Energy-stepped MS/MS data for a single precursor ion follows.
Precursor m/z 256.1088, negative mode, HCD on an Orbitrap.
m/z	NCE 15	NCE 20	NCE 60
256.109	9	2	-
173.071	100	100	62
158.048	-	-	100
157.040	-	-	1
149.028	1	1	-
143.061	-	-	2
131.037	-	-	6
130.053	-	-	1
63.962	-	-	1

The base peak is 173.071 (C10H9N2O-) when the collision energy is low and 158.048 (C9H6N2O-) when it is high.
1. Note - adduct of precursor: [M-H]-
2. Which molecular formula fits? C14H15N3O2
3. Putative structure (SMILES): Cn1c(=O)ccc2ccc(NC(=O)NC3CC3)cc21
